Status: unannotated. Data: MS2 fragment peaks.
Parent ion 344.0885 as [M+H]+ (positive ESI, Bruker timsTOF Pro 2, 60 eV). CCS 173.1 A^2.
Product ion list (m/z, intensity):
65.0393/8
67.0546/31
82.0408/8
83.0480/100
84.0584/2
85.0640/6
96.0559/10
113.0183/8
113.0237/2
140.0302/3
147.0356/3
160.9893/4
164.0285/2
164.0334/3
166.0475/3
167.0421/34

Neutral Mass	343.0802
Fragments	96.0559 C4H6N3+, 83.0480 C5H7O+, 67.0546 C5H7+
Formula	C14H15F2N3O3S
Smiles	O=S(=O)(Nc1ccnn1C1CCCOC1)c1cc(F)cc(F)c1
